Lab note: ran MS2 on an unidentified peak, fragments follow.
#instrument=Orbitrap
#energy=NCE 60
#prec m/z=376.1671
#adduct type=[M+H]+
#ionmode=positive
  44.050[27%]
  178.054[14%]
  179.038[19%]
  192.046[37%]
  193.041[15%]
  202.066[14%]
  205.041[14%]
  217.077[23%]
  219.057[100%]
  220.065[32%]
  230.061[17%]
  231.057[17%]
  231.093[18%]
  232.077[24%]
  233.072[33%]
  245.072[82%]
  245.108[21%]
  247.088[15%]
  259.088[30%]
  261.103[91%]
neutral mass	375.1594
precursor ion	C19H23FN3O4+
fragments	261.103 C14H14FN2O2+; 245.072 C13H10FN2O2+; 233.072 C12H10FN2O2+; 219.057 C11H8FN2O2+; 192.046 C10H7FNO2+
formula	C19H22FN3O4
rdbe	10
class	Quinoline carboxylic acids
groups	carboxylic acid; methoxy; secondary amine; aniline nitrogen; benzene ring; pyridine; piperazine
name	Gatifloxacin
smiles	c1(OC)c(N2CCNC(C)C2)c(F)cc2c(=O)c(C(=O)O)cn(C3CC3)c12
